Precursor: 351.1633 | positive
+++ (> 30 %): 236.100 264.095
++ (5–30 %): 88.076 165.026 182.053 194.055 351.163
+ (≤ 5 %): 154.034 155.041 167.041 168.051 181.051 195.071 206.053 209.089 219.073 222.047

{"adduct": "[M+H]+", "neutral_mass": "350.1554", "candidate_formulas": "C17H20F2N4O2 (+1.7 ppm), C21H28Cl2 (-2.2 ppm), C12H20F6N4O (+5.4 ppm); 62 CHNOPSFCl formulas within 10 ppm", "formula": "C17H20F2N4O2", "fragments": "264.095 C13H12F2N3O+, 236.100 C12H12F2N3+, 182.053 C8H6F2N3+, 165.026 C8H3F2N2+, 88.076 C4H10NO+", "neutral_losses": "C4H9NO (morpholine) to 264.095", "smiles": "CC(C)C(Nc1cnc2cc(F)c(F)cc2n1)C(=O)N1CCOCC1", "instrument": "Bruker timsTOF Pro 2", "collision_energy": "20/40/60 eV combined", "ccs": "181.3"}
